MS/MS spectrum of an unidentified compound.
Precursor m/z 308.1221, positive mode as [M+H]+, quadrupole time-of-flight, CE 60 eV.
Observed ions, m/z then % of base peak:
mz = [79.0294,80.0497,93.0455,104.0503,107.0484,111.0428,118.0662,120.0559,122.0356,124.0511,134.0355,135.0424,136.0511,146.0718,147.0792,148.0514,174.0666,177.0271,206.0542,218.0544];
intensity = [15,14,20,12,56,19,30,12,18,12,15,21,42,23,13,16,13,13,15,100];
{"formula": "C12H16F3N3O3", "smiles": "COC1CC(CO)N(c2ccc(OCC(F)(F)F)nn2)C1"}
